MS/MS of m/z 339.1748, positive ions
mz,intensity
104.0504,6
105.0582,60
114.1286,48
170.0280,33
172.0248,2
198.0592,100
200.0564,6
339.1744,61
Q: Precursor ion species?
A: [M+H]+
Q: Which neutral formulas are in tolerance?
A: C17H24ClFN4 (+0.5 ppm), C17H26N2O3S (+3.3 ppm), C16H28ClFO4 (+4.5 ppm), C14H28ClFN4S (-9.5 ppm); 42 CHNOPSFCl formulas within 10 ppm
Q: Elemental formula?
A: C17H26N2O3S
Q: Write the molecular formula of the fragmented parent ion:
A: C17H27N2O3S+
Q: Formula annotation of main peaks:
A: 198.0592 C9H12NO2S+; 170.0280 C7H8NO2S+; 114.1286 C7H16N+; 105.0582 C7H7N+; 104.0504 C7H6N+
Q: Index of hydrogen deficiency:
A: 6
Q: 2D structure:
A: CCS(=O)(=O)c1ccc(NCC(=O)N2CCCCCCC2)cc1
Q: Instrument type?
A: Bruker timsTOF Pro 2
Q: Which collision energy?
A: stepped 20/40/60 eV
Q: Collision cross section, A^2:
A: 189.7
